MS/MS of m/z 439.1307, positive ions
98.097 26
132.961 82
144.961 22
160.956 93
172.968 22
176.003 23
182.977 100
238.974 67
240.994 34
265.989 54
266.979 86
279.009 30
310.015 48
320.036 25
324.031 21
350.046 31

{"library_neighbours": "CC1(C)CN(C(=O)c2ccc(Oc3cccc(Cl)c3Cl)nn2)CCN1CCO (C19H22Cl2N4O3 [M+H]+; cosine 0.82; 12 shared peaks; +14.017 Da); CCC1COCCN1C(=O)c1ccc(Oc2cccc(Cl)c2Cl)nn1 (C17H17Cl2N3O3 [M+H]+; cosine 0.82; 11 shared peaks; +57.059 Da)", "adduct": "[M+H]+", "formula": "C20H24Cl2N4O3", "fragments": "265.989 C11H6Cl2N3O+; 160.956 C6H3Cl2O+; 132.961 C5H3Cl2+", "smiles": "CC1CN(C(=O)c2ccc(Oc3cccc(Cl)c3Cl)nn2)CCN1CC(C)(C)O", "instrument": "Bruker timsTOF Pro 2", "collision_energy": "60 eV", "ccs": "194.3"}
